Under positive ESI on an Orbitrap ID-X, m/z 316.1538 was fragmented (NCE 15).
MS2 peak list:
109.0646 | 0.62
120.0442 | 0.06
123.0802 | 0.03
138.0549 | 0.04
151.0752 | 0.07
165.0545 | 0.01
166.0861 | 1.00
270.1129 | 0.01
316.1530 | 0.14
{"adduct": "[M+H]+", "formula": "C18H21NO4", "groups": "ester; amide; benzene ring; furan", "smiles": "CCOC(=O)c1ccc(NC(=O)CCc2ccc(CC)o2)cc1"}
